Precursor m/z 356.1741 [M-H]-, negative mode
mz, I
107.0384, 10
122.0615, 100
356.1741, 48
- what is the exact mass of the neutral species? 357.1801
- Formula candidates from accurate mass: C18H23N5O3 (+3.6 ppm), C10H27N7O5S (+5.4 ppm), C15H33ClNO4P (-6.1 ppm); 44 CHNOPSFCl formulas within 10 ppm
- Which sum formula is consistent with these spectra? C18H23N5O3
- What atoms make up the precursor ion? C18H22N5O3-
- What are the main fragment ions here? 122.0615 C7H8NO-
- What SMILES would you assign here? COc1cccc(CC(=O)NC2CCC(=O)N(C)C2c2ccnn2C)n1
- Which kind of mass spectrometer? Bruker timsTOF Pro 2
- Which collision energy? 20 eV
- Collision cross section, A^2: 187.4
